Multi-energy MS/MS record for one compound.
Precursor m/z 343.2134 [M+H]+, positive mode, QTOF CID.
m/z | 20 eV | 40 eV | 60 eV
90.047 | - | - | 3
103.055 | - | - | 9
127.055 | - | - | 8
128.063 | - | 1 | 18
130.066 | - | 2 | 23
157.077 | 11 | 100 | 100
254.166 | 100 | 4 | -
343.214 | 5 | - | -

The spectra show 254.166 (C16H20N3+) as the strongest signal at low energy, with 157.077 (C10H9N2+) taking its place at high energy.
{"fragments": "254.166 C16H20N3+; 157.077 C10H9N2+; 130.066 C9H8N+; 128.063 C10H8+", "formula": "C19H26N4O2", "smiles": "c1ccnn1-c1ccc(CN2CCCC(N(C)CC(=O)O)CC2)cc1", "name": "2-[methyl(1-{[4-(1H-pyrazol-1-yl)phenyl]methyl}azepan-4-yl)amino]acetic acid"}
